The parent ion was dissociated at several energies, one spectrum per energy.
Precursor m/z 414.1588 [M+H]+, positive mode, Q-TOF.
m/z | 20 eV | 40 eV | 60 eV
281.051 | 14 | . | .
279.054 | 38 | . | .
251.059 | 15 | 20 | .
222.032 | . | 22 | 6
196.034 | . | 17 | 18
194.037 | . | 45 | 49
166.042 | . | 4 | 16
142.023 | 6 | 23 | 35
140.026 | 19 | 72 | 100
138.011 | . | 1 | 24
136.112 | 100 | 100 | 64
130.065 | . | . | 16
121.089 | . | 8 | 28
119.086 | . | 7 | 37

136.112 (C9H14N+) dominates at low energy and 140.026 (C7H7ClN+) at high energy.
{"fragments": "279.054 C13H12ClN2O3+, 251.059 C12H12ClN2O2+, 222.032 C11H9ClNO2+, 194.037 C10H9ClNO+, 166.042 C9H9ClN+, 140.026 C7H7ClN+, 138.011 C7H5ClN+, 136.112 C9H14N+", "formula": "C22H24ClN3O3", "name": "2-{[1-(2-chlorophenyl)-5-oxopyrrolidin-3-yl]formamido}-N-(2,4,6-trimethylphenyl)acetamide", "smiles": "Cc1cc(C)c(NC(=O)CNC(=O)C2CC(=O)N(c3ccccc3Cl)C2)c(C)c1"}
